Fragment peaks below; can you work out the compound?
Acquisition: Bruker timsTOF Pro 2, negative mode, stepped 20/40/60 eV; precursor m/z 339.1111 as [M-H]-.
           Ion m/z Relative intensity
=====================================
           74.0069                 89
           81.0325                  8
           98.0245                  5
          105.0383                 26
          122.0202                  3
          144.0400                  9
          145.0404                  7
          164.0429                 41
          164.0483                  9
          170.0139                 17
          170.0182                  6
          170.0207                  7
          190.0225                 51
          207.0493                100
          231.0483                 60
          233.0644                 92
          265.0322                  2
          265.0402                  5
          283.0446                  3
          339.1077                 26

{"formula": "C12H19F3N4O2S", "groups": "urea, pyrazole, trifluoromethyl", "smiles": "c1c(NC(=O)NCCS(=O)C(C)(C)C)cnn1CC(F)(F)F", "name": "3-[2-(2-methylpropane-2-sulfinyl)ethyl]-1-[1-(2,2,2-trifluoroethyl)-1H-pyrazol-4-yl]urea"}
